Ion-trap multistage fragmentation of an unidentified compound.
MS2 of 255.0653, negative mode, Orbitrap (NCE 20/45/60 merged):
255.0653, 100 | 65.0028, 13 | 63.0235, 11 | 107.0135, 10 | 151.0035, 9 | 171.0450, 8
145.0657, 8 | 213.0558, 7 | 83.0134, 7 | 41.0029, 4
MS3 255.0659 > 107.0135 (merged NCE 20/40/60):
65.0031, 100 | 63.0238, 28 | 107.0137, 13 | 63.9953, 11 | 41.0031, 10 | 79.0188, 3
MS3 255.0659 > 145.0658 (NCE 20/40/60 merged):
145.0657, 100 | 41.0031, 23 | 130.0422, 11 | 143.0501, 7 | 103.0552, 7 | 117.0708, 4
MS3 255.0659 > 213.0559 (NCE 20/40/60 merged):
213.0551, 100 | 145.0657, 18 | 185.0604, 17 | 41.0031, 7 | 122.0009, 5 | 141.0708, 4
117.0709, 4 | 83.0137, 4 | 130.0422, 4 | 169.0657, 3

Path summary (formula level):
C15H11O4- -(C9H8O2)-> C6H3O2-
C15H11O4- -(C2H2O)-> C13H9O3-
{"adduct": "[M-H]-", "formula": "C15H12O4", "smiles": "O=C1CC(c2ccccc2)Oc2cc(O)cc(O)c21", "name": "Pinocembrin"}
